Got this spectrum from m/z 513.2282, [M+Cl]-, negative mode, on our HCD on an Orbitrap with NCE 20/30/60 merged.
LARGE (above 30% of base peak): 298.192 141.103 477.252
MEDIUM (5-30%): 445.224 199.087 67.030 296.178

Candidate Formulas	C19H36ClFN8O3 (+1.1 ppm), C27H34N4O4 (+1.7 ppm), C15H38N6O11 (-2.2 ppm); 78 CHNOPSFCl formulas within 5 ppm
Formula	C27H34N4O4
Fragments	477.252 C27H33N4O4-, 298.192 C18H24N3O-, 141.103 C7H13N2O-
Rdbe	13
Groups	ester; amide; methoxy; benzene ring; indole; piperidine
Smiles	COC(=O)c1c(C)[nH]c(C(=O)N2CCC(CC(=O)NCCc3c[nH]c4ccc(C)cc34)CC2)c1C
